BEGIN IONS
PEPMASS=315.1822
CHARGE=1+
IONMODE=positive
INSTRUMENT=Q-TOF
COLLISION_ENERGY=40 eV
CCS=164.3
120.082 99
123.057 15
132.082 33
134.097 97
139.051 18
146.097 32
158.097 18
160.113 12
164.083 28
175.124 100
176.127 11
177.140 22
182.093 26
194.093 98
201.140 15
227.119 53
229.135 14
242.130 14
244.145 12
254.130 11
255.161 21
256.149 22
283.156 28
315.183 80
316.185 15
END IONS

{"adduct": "[M+H]+", "formula": "C17H22N4O2", "name": "2-(methoxymethyl)-6-[4-(6-methylpyridin-3-yl)piperidin-1-yl]pyrimidin-4-ol", "smiles": "COCc1nc(O)cc(N2CCC(c3ccc(C)nc3)CC2)n1"}
